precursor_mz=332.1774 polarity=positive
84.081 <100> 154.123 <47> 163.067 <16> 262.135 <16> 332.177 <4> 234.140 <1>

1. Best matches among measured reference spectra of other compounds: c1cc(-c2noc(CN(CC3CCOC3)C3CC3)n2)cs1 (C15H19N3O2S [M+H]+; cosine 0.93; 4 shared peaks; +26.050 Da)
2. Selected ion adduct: [M+H]+
3. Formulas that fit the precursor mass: C18H22FN3O2 (+1.6 ppm), C10H26FN5O4S (+3.5 ppm), C11H19F2N9O (+6.2 ppm), C13H20F3N7 (-9.4 ppm); 34 CHNOPSFCl formulas within 10 ppm
4. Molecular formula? C18H22FN3O2
5. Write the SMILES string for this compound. Cc1ccc(-c2noc(CN(CC3CCOC3)C3CC3)n2)cc1F
6. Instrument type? Bruker timsTOF Pro 2
7. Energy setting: 20 eV
8. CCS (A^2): 181.3
